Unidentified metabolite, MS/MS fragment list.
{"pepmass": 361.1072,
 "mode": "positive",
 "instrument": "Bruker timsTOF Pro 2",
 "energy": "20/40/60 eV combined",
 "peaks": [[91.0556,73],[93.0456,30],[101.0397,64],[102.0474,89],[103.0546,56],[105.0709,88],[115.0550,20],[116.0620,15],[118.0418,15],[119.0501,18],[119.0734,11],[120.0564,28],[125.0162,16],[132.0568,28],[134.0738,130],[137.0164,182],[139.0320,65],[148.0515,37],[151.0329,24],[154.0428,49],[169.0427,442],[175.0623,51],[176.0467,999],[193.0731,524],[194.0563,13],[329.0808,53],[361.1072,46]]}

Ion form [M+H]+; neutral M computed as 361.1072 - 1.0073 = 360.0999.
10 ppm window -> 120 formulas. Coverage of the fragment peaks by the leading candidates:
C12H14F2N6O5 +1.5 ppm, 100%
C17H17ClN4O3 +2.8 ppm, 100%
C16H17N4O4P +3.3 ppm, 100%
Fragment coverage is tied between C17H17ClN4O3 and C12H14F2N6O5; the assignment is C17H17ClN4O3 (+2.8 ppm, RDBE 11).
Main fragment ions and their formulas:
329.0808 C16H14ClN4O2+, loss of methanol (CH4O)
169.0427 C9H10ClO+, loss of C8H8N4O2
139.0320 C8H8Cl+, loss of C9H10N4O3
137.0164 C8H6Cl+, loss of C9H12N4O3
105.0709 C8H9+, loss of C9H9ClN4O3
103.0546 C8H7+, loss of C9H11ClN4O3
102.0474 C8H6+, loss of C9H12ClN4O3
101.0397 C8H5+, loss of C9H13ClN4O3
91.0556 C7H7+, loss of C10H11ClN4O3; benzyl/tropylium
The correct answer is N-[1-(4-chlorophenyl)-2-methoxyethyl]-4-hydroxy-1-methyl-1H-pyrazolo[3,4-b]pyridine-5-carboxamide, C17H17ClN4O3, SMILES COCC(NC(=O)c1cnc2c(cnn2C)c1O)c1ccc(Cl)cc1.
